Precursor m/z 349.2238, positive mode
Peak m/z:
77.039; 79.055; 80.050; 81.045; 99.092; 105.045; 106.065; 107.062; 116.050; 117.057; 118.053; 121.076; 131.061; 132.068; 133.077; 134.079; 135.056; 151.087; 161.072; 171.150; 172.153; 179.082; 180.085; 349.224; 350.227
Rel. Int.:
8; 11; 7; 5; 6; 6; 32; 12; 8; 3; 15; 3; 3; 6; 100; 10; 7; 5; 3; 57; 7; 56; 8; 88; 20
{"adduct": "[M+H]+", "neutral_mass": "348.2161", "formula": "C18H28N4O3", "fragments": "179.082 C9H11N2O2+; 171.150 C9H19N2O+; 133.077 C8H9N2+; 118.053 C7H6N2+; 106.065 C7H8N+", "name": "1-[3-(oxan-4-yl)-1H-pyrazole-4-carbonyl]-4-[(oxolan-3-yl)methyl]piperazine", "smiles": "O=C(c1c[nH]nc1C1CCOCC1)N1CCN(CC2CCOC2)CC1", "instrument": "Bruker timsTOF Pro 2", "collision_energy": "stepped 20/40/60 eV", "ccs": "190.8"}
